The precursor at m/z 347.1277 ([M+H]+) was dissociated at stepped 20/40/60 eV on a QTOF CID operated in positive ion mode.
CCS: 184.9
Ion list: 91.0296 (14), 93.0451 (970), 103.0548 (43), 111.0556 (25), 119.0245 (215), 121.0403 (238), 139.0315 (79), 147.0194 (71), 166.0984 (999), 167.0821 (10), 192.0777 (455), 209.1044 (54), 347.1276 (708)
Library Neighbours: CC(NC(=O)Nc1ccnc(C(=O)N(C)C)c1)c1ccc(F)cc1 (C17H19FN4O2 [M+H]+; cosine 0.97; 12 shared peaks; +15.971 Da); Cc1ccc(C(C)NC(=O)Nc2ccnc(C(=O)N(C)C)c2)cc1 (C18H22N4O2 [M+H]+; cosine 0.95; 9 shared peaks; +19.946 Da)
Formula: C17H19ClN4O2
Fragments: 147.0194 C7H3N2O2+; 139.0315 C8H8Cl+; 121.0403 C6H5N2O+; 119.0245 C6H3N2O+; 103.0548 C8H7+; 93.0451 C5H5N2+
Groups: amide, urea, benzene ring, pyridine, aryl chloride
Smiles: CC(NC(=O)Nc1ccnc(C(=O)N(C)C)c1)c1ccc(Cl)cc1
